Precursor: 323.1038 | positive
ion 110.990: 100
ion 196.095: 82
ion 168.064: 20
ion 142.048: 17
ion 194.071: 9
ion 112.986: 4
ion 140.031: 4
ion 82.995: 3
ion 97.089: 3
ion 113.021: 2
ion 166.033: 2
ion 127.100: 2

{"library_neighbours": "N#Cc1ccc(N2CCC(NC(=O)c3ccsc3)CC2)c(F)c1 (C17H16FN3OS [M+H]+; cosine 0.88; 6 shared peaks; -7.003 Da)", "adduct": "[M+H]+", "formula": "C13H17F3N2O2S", "precursor_ion": "C13H18F3N2O2S+", "fragments": "196.095 C8H13F3NO+, 168.064 C6H9F3NO+, 142.048 C4H7F3NO+, 140.031 C4H5F3NO+, 110.990 C5H3OS+", "smiles": "O=C(NC1CCN(CC(O)C(F)(F)F)CC1)c1ccsc1", "instrument": "Bruker timsTOF Pro 2", "collision_energy": "40 eV", "ccs": "168.0"}
